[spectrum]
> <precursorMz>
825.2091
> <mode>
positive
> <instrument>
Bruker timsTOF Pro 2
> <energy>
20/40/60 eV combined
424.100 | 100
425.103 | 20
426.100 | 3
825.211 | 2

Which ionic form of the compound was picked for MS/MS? [2M+Na]+. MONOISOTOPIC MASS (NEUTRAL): 401.1097. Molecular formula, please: C21H20FNO4S.
